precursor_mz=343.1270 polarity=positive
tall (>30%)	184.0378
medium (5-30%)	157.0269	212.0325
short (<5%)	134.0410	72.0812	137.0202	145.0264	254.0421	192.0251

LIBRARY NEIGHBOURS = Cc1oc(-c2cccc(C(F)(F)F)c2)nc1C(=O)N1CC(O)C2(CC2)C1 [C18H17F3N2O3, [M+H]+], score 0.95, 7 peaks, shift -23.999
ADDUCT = [M+H]+
FORMULA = C16H17F3N2O3
FRAGMENTS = 212.0325 C10H5F3NO+; 184.0378 C9H5F3N+
SMILES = Cc1oc(-c2cccc(C(F)(F)F)c2)nc1C(=O)N(C)C(C)CO
INSTRUMENT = Bruker timsTOF Pro 2
COLLISION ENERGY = 60 eV
CCS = 180.2
